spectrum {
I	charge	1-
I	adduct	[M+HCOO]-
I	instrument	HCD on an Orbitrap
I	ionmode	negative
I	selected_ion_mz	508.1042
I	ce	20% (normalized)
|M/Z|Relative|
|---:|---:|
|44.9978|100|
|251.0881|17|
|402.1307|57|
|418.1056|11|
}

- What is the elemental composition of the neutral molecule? C24H19BFNO5S
- The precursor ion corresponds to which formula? C25H20BFNO7S-
- Assign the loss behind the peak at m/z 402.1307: C2H2O3S
- Deduced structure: O=C1SC(=Cc2ccc(OCc3cccc(B(O)O)c3)cc2)C(=O)N1Cc1ccc(F)cc1
